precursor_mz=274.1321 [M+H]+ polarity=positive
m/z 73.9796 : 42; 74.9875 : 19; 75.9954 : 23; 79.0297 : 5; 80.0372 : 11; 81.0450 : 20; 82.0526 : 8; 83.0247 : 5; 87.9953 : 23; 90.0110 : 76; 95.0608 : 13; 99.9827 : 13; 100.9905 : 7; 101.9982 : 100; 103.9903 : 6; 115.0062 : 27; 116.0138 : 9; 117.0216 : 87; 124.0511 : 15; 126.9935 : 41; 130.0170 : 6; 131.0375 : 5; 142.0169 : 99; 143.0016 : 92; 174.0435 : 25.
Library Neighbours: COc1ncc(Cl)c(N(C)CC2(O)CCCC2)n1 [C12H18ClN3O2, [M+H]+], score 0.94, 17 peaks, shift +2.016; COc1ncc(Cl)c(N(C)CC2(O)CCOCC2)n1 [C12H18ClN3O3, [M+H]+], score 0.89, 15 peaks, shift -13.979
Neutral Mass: 273.1244
Candidate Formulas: C12H20ClN3O2 (+1.5 ppm), C10H16F5N3 (-5.9 ppm), C13H15N5O2 (+8.2 ppm); 16 CHNOPSFCl formulas within 10 ppm
Formula: C12H20ClN3O2
Groups: alcohol, methoxy, pyrimidine, aryl chloride
Smiles: COc1ncc(Cl)c(N(C)C(CO)CC(C)C)n1
Instrument: Bruker timsTOF Pro 2
Collision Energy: 60 eV
Ccs: 160.1
